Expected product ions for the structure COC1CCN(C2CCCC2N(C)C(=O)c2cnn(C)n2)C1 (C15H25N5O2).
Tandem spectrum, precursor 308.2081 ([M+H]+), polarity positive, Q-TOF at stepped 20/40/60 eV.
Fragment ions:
207.1246:100 110.0352:77 141.0778:14 308.2084:8 83.0237:7 67.0546:3 123.0677:2
Collision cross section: 172.7
